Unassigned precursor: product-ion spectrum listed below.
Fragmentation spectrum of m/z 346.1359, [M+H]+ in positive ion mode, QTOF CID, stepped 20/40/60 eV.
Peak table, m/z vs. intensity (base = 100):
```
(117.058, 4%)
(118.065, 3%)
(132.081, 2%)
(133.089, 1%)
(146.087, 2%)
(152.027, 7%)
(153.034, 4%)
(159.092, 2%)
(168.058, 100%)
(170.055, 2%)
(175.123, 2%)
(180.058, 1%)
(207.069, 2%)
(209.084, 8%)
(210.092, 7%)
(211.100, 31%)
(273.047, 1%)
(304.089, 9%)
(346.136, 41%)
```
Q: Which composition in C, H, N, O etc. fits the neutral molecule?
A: C15H24ClN3O2S
Q: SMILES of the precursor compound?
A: C1CN(c2c(C)cccc2Cl)CCN1S(=O)(=O)N(C)C(C)C
